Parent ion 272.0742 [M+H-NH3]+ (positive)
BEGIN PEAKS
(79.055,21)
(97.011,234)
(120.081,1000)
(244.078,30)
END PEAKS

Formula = C15H16N2O2S
Fragments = 120.081 C8H10N+; 97.011 C5H5S+
Smiles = CC(NC(=O)Cc1cccs1)(C(N)=O)c1ccccc1
Instrument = Bruker timsTOF Pro 2
Collision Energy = 20/40/60 eV combined
Ccs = 161.9
